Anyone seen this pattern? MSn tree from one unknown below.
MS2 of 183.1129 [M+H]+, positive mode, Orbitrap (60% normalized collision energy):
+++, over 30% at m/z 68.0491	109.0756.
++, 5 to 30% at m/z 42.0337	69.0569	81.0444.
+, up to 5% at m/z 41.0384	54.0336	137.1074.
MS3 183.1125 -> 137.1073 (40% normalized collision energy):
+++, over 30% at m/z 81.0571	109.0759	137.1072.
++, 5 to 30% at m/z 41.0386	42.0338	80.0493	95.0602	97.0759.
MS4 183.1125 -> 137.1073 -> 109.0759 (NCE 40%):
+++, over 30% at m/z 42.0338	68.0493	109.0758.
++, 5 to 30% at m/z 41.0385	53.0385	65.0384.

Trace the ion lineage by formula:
C9H15N2O2+ -(CH2O2)-> C8H13N2+ -(C2H4)-> C6H9N2+
formula	C9H14N2O2
smiles	Cc1n[nH]c(C)c1CC(C)C(=O)O
